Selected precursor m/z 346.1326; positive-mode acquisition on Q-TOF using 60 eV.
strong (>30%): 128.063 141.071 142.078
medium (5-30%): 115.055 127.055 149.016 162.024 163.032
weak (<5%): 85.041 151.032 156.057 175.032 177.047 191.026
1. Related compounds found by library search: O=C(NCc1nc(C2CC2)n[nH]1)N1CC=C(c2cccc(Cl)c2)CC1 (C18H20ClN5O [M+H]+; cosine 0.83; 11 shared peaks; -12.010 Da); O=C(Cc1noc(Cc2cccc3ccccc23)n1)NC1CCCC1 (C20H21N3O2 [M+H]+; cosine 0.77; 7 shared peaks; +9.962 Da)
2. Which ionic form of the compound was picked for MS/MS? [M+H]+
3. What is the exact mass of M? 345.1244
4. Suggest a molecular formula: C18H20ClN3O2
5. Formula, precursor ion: C18H21ClN3O2+
6. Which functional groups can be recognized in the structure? urea; benzene ring; aryl chloride
7. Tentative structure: C1CC(c2cccc(Cl)c2)=CCN1C(=O)Nc1c(C)noc1CC
8. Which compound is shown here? 4-(3-chlorophenyl)-N-(5-ethyl-3-methyl-1,2-oxazol-4-yl)-1,2,3,6-tetrahydropyridine-1-carboxamide
